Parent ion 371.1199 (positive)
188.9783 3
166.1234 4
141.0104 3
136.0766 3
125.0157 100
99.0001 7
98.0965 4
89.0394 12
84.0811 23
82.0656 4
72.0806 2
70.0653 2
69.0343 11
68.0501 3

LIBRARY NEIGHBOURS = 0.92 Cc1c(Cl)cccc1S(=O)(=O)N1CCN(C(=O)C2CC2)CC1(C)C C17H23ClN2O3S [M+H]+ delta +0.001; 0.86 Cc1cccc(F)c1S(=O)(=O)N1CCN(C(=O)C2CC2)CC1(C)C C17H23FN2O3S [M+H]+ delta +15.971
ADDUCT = [M+H]+
FORMULA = C17H23ClN2O3S
SMILES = Cc1cccc(Cl)c1S(=O)(=O)N1CCN(C(=O)C2CC2)CC1(C)C
INSTRUMENT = Bruker timsTOF Pro 2
COLLISION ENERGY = 60 eV
CCS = 179.4
